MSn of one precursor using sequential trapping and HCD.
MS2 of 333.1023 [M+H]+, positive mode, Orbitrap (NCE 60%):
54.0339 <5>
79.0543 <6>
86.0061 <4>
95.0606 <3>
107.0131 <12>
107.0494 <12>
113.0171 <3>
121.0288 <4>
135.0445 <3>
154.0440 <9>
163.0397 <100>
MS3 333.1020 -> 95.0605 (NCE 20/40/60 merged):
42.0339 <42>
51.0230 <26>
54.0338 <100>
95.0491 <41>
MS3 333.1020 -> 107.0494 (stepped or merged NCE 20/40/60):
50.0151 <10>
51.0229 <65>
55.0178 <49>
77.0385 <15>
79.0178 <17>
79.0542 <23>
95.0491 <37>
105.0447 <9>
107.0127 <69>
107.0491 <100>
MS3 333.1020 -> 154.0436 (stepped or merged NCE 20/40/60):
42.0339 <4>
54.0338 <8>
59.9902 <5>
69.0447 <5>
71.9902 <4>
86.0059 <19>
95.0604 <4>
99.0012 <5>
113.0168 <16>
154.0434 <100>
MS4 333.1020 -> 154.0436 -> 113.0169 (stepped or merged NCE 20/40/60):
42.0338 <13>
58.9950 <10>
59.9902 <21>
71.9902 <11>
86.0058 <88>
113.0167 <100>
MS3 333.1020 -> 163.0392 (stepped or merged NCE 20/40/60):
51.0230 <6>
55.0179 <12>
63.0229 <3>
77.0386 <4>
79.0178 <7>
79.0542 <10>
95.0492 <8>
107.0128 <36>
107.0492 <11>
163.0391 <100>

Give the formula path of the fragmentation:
C15H17N4O3S+ -(C8H10N4O2S)-> C7H7O+
C15H17N4O3S+ -(C9H9NO3)-> C6H8N3S+ -(C2H3N)-> C4H5N2S+
C15H17N4O3S+ -(C6H10N4S)-> C9H7O3+
Q: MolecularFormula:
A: C15H16N4O3S
Q: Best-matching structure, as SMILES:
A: Cc1nnc(N2CC(NC(=O)c3cccc4c3OCCO4)C2)s1
